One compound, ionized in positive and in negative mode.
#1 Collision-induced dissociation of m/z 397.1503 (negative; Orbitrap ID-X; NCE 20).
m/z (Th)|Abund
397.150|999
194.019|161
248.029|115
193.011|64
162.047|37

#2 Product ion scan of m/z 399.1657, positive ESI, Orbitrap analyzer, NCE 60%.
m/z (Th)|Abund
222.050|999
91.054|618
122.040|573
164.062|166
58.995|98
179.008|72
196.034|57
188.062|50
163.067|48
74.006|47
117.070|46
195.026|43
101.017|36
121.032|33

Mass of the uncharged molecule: 398.1576 from 397.1503 as [M-H]-; 398.1584 from 399.1657 as [M+H]+.
- Suggest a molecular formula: C21H23FN4OS
- Note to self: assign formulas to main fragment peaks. from the [M+H]+ precursor, 222.050 C10H9FN3S+; 179.008 C8H4FN2S+; 164.062 C8H7FN3+; 91.054 C7H7+; 58.995 C2H3S+
- Resolved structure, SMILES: N(C(=O)C(C)Sc1n[nH]c(-c2ccccc2F)n1)C(C)CCc1ccccc1
